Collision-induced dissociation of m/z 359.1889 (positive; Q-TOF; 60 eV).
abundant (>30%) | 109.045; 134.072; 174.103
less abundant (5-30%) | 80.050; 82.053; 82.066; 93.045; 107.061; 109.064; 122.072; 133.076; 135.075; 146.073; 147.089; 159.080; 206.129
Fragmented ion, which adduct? [M+H]+. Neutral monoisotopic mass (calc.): 358.1805. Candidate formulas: C17H28FN2O3P (-1.5 ppm), C9H24F2N10OS (-2.0 ppm), C19H23FN4O2 (+3.1 ppm), C14H26N6O3S (+8.1 ppm), C12H28F2N6S2 (+8.7 ppm); 58 CHNOPSFCl formulas within 10 ppm. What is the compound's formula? C19H23FN4O2. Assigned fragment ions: 174.103 C10H12N3+, 134.072 C7H8N3+, 109.045 C7H6F+. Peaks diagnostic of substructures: 109.045 = fluorobenzyl. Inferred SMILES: COC1CC(CNC(=O)Cc2ccccc2F)N(c2cc(C)ncn2)C1.
